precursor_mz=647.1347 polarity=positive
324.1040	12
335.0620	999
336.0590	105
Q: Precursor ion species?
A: [2M+Na]+
Q: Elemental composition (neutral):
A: C14H11F3N2O3
Q: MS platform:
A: Bruker timsTOF Pro 2
Q: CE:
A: 40 eV
Q: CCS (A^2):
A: 230.2
